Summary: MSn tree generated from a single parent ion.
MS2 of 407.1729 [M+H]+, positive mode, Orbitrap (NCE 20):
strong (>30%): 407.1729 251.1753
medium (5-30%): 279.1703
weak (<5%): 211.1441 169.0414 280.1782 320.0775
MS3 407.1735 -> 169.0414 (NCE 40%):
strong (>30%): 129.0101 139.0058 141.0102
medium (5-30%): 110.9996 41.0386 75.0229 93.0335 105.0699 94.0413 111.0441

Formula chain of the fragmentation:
C21H28ClN2O4+ -(C12H18N2O3)-> C9H10ClO+
Candidate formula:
C21H27ClN2O4
Elucidated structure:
C1CC2CC3(CC1N2C(=O)C(C)(C)Oc1ccc(Cl)cc1)CN(C)C(=O)CO3
